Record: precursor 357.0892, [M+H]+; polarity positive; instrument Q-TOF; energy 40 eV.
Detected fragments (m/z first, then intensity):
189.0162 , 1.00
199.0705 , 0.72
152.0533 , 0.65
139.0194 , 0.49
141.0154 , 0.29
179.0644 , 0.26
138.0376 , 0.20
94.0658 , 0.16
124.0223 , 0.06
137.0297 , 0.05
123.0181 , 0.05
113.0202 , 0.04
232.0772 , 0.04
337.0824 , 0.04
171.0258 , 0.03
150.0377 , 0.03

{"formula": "C16H15F3N2O2S", "smiles": "O=C(c1c(F)cccc1OC(F)F)N1CCC(c2nccs2)CC1"}
